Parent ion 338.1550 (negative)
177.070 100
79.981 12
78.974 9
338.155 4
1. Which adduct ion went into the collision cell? [M-H]-
2. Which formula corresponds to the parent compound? C16H25N3O3S
3. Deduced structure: CCc1ccccc1CNC(=O)N1CCC(CS(N)(=O)=O)CC1
4. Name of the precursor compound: N-[(2-ethylphenyl)methyl]-4-(sulfamoylmethyl)piperidine-1-carboxamide
5. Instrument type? Bruker timsTOF Pro 2
6. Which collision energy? stepped 20/40/60 eV
7. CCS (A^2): 190.7
